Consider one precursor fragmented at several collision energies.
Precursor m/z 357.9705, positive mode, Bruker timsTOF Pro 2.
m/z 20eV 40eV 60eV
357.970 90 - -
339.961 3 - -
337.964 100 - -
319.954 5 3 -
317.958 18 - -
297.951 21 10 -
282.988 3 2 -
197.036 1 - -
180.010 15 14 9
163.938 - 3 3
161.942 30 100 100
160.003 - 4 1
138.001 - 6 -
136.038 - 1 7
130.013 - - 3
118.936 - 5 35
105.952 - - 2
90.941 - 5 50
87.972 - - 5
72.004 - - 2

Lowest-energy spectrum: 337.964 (C10H7ClF2N3O2S2+) on top. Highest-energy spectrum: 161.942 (C4HClNO2S+) on top.
{"adduct": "[M+H]+", "formula": "C10H7ClF3N3O2S2", "smiles": "Oc1nsc(C(=O)NC(c2nc(C)cs2)C(F)(F)F)c1Cl"}
